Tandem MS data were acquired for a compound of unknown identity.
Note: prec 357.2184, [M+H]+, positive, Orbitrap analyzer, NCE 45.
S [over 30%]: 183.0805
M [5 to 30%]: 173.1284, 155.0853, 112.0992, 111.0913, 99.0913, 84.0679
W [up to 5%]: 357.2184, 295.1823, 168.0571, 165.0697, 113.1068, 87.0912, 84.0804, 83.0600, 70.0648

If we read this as [M+H]+, the neutral should be 357.2184 - 1.0073 = 356.2111 Da.
Considering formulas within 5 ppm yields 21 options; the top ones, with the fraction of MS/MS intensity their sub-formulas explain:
C11H29FN8O2S -2.0 ppm, 41%
C12H30FN6O3P +2.9 ppm, 95%
C21H28N2O3 +3.2 ppm, 99%
C11H26F2N8O3 +4.3 ppm, 98%
Tie-break: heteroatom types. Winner C21H28N2O3 (+3.2 ppm, RDBE 9); runner-up C11H26F2N8O3 needs more element kinds.
Fragment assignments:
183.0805 C13H11O+, loss of C8H18N2O2
173.1284 C8H17N2O2+, loss of C13H12O
155.0853 C12H11+, loss of C9H18N2O3
112.0992 C6H12N2+, loss of C15H17O3
111.0913 C6H11N2+, loss of C15H18O3
99.0913 C5H11N2+, loss of C16H18O3
84.0679 C4H8N2+, loss of C17H21O3
Q: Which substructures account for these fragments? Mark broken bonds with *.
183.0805 *Cc1cccc(Oc2ccccc2)c1
173.1284 *N1CCN(CCOCCO)CC1
84.0679 *N1CCN(*)CC1
Our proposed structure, OCCOCCN1CCN(Cc2cccc(Oc3ccccc3)c2)CC1, matches the formula C21H28N2O3.
What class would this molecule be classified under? Benzenoids > Benzene and substituted derivatives > Diphenylethers
